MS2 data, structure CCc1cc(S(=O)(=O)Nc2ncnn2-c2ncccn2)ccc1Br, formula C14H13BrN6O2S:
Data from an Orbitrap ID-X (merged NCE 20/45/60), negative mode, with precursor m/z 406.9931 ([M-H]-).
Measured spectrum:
over 30% | 286.9491, 406.9928 [C14H12BrN6O2S-]
5 to 30% | 78.9185 [Br-], 103.9682, 222.9873, 271.9256
up to 5% | 198.9760, 246.9431 [C8H8BrO2S-]
